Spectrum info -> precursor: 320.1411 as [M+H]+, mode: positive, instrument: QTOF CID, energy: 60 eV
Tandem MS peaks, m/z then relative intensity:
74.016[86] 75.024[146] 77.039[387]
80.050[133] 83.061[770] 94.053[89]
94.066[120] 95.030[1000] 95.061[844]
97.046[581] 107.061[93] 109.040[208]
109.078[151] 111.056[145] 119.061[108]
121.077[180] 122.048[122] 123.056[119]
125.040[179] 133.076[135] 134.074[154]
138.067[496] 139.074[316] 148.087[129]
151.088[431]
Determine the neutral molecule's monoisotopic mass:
319.1332
Can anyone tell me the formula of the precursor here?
C16H19FN3O3+
Exercise: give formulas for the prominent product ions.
148.087 C8H10N3+, 133.076 C8H9N2+, 125.040 C7H6FO+, 111.056 C5H7N2O+, 97.046 C6H6F+, 95.030 C6H4F+, 83.061 C4H7N2+, 80.050 C5H6N+
The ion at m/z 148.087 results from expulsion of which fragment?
C8H9FO3
Predicted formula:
C16H18FN3O3
Calculate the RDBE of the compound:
9
Output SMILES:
Cn1nccc1C1OCCC1NC(=O)COc1ccccc1F
